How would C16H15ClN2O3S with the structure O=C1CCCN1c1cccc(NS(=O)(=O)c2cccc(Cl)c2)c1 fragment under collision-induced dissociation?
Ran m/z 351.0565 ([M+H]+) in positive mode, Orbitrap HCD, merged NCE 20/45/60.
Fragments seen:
69.033, 10 <C4H5O+> / 120.080, 3 <C8H10N+> / 121.076, 55 <C7H9N2+> / 130.065, 4 <C9H8N+> / 131.073, 4 <C9H9N+> / 147.091, 17 <C9H11N2+> / 148.075, 9 <C9H10NO+> / 148.099, 15 <C9H12N2+> / 175.086, 14 <C10H11N2O+> / 176.094, 42 <C10H12N2O+> / 316.043, 4 / 351.056, 100 <C16H16ClN2O3S+>
